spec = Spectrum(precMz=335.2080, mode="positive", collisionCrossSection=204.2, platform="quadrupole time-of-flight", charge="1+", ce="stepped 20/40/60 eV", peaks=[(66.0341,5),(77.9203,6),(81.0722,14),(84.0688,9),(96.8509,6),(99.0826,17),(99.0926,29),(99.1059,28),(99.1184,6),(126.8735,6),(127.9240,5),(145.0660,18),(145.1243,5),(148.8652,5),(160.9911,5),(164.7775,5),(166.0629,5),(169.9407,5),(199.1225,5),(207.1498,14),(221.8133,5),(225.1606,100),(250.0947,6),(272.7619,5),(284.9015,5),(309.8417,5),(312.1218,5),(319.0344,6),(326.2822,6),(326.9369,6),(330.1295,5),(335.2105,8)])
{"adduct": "[M+H]+", "neutral_mass": "334.2005", "formula": "C17H26N4O3", "groups": "amide, alcohol, tertiary amine, piperazine", "smiles": "CN1CCN(C(=O)C2(O)CCCCC2)CC1c1nc(C2CC2)no1", "name": "1-[3-(3-cyclopropyl-1,2,4-oxadiazol-5-yl)-4-methylpiperazine-1-carbonyl]cyclohexan-1-ol"}
